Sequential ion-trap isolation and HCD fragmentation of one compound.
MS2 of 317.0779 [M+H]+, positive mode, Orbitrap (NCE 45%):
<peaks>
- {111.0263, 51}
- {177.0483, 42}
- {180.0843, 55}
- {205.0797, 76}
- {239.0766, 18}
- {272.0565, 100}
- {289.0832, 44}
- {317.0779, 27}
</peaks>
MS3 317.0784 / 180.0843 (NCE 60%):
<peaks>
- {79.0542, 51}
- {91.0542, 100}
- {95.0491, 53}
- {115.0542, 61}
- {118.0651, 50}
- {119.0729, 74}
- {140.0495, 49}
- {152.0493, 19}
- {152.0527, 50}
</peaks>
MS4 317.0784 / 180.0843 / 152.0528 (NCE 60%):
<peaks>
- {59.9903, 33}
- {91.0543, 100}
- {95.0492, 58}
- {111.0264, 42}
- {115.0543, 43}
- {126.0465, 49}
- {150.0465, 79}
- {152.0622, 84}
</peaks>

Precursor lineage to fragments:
C16H17N2OS2+, minus C6H3NOS gives C10H14NS+, minus C2H4 gives C8H10NS+
Molecular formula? C16H16N2OS2. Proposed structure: CC1N=C(c2cccs2)c2c(sc3c2CCCC3)NC1=O.
